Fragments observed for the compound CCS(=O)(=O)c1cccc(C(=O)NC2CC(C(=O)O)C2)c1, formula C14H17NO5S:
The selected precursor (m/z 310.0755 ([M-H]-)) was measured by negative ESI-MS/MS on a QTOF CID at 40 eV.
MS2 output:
238.0565/3, 169.0337/21, 139.9927/4, 93.0021/100, 92.0271/8
63.9640/8
Ion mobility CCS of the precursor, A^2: 168.7
